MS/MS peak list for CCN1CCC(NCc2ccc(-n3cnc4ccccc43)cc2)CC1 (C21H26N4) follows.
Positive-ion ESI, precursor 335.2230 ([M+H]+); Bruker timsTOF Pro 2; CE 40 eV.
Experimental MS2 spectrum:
MINOR, 0-5% | 250.134 [C16H16N3+] 335.228
INTERMEDIATE, 5-30% | 112.112 [C7H14N+] 192.068 [C13H8N2+] 206.084 [C14H10N2+]
DOMINANT, 30-100% | 207.092 [C14H11N2+]
CCS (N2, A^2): 190.5
